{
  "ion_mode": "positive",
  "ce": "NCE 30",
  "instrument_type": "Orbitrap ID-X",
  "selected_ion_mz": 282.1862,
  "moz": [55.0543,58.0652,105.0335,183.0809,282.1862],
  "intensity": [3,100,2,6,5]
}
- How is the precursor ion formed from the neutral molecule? [M+H]+
- Monoisotopic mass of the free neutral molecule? 281.1780
- Which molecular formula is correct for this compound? C19H23NO
- Neutral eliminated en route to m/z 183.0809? C6H13N
- Can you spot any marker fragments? 58.0652 = dimethyliminium
- how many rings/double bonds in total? 9
- Is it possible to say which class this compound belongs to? Diphenylmethanes
- Anyone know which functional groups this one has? tertiary amine; benzene ring
- Any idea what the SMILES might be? CN(C)CC1CCOC1(c1ccccc1)c1ccccc1
- Structure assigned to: Blarcamesine
